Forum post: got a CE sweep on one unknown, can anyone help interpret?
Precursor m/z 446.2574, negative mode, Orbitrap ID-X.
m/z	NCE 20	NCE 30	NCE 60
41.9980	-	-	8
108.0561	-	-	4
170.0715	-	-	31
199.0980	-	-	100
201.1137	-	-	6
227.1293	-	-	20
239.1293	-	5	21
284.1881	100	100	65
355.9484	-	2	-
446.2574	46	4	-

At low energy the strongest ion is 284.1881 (C16H22N5-), but at high energy 199.0980 (C11H11N4-) outgrows it.
1. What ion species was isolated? [M-H]-
2. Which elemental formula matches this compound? C26H33N5O2
3. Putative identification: 1-[3'-(CYCLOPENTYLAMINO)-1'H-SPIRO[PIPERIDINE-4,2'-PYRIDO[2,3-B]PYRAZIN]-1-YL]-2-(4-ETHOXYPHENYL)ETHAN-1-ONE
4. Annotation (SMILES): CCOc1ccc(CC(=O)N2CCC3(CC2)Nc2cccnc2N=C3NC2CCCC2)cc1
